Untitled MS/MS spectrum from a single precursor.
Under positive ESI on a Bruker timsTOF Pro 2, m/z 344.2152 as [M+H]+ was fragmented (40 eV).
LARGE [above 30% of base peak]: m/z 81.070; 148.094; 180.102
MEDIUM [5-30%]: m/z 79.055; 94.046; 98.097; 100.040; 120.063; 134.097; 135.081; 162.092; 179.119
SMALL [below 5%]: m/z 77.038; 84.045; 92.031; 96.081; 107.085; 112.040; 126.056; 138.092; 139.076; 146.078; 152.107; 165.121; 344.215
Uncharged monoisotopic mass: 343.2071
Calculated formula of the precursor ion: C17H28F2N3O2+
List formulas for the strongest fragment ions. 180.102 C10H14NO2+, 148.094 C7H12F2N+, 120.063 C5H8F2N+, 98.097 C6H12N+, 81.070 C6H9+
m/z 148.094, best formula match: C7H12F2N+
Which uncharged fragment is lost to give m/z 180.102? C7H14F2N2
What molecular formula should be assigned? C17H27F2N3O2
Ring/double-bond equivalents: 5
Key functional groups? amide, tertiary amine, piperidine
Putative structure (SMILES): FC(F)CN1CCC(NC(=O)CCc2ncc(C(C)(C)C)o2)CC1
Compound: 3-(5-tert-butyl-1,3-oxazol-2-yl)-N-[1-(2,2-difluoroethyl)piperidin-4-yl]propanamide
